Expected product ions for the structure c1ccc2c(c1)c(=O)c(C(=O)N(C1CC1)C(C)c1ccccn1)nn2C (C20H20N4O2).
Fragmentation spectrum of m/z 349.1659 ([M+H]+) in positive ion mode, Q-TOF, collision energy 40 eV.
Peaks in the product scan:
104.0503 <0.04> C7H6N+, 106.0658 <0.15> C7H8N+, 159.0561 <1.00> C9H7N2O+, 186.0662 <0.04> C10H8N3O+, 187.0510 <0.64> C10H7N2O2+, 226.0983 <0.05> C13H12N3O+
Collision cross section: 179.0
